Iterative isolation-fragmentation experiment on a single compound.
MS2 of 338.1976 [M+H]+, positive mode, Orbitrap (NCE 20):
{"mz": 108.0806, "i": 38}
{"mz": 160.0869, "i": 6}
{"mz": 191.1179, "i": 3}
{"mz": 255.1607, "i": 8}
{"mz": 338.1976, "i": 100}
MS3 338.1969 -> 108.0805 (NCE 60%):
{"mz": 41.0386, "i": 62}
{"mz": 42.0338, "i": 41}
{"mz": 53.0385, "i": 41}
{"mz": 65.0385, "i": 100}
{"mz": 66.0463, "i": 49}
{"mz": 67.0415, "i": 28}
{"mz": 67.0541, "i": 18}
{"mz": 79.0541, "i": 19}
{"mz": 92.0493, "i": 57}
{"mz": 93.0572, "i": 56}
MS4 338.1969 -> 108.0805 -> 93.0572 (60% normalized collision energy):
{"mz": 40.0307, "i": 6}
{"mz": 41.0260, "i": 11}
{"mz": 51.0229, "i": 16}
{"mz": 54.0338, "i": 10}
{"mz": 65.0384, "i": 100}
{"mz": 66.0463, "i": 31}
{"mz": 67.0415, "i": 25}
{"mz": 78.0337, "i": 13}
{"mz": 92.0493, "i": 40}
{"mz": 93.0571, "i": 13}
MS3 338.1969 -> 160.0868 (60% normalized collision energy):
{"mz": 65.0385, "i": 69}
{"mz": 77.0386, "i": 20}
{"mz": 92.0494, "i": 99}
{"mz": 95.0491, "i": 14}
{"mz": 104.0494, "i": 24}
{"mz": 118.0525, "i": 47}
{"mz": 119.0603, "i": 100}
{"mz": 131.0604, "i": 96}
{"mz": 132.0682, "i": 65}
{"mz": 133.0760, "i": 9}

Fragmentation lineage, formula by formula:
C19H24N5O+ -(C12H14N4O)-> C7H10N+ -(CH3)-> C6H7N+
C19H24N5O+ -(C10H14N2O)-> C9H10N3+
Predicted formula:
C19H23N5O
SMILES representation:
Cc1cc(CN2CC3CN(c4nc5ccccc5n4C)CC3C2)no1
